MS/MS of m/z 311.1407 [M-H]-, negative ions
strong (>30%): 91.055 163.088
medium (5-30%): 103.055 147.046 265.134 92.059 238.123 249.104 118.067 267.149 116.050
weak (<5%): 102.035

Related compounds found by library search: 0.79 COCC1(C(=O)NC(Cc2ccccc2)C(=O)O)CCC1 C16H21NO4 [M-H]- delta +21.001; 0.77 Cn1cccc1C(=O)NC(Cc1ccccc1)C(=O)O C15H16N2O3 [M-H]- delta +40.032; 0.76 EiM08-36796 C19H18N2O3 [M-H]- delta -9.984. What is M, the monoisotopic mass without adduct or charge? 312.1474. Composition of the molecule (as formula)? C18H20N2O3. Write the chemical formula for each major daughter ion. 265.134 C17H17N2O-, 163.088 C9H11N2O-, 147.046 C9H7O2-, 103.055 C8H7-, 91.055 C7H7-. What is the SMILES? CN(C)c1cccc(C(=O)NC(Cc2ccccc2)C(=O)O)c1. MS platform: Bruker timsTOF Pro 2. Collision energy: 40 eV. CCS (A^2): 180.0.
